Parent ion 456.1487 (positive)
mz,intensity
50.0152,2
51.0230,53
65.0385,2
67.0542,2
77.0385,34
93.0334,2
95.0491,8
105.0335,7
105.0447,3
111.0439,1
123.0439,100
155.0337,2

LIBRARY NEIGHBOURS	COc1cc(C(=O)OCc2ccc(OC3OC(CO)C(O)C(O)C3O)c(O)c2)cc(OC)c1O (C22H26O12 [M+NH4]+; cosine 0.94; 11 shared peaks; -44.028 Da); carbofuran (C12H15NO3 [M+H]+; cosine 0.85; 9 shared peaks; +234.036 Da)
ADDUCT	[M+NH4]+
FORMULA	C20H22O11
RDBE	10
CLASS	Organooxygen compounds / Carbohydrates and carbohydrate conjugates
SMILES	O=C(OCc1ccc(OC2OC(CO)C(O)C(O)C2O)c(O)c1)c1ccc(O)c(O)c1
NAME	Oreganol
INSTRUMENT	Orbitrap ID-X, MSn scans merged into one pseudo-MS2
COLLISION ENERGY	stepped or merged NCE 15/20/40/60
